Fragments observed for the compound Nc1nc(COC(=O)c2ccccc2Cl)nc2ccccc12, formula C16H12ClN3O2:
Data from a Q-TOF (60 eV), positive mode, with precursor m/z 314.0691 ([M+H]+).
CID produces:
{"ions": {"74.0154": [6, "C6H2+"], "75.0232": [21, "C6H3+"], "102.0347": 6, "111.0004": [100, "C6H4Cl+"], "129.0456": 13, "138.9954": [32, "C7H4ClO+"], "139.0074": 4}}
Ion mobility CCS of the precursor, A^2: 167.8
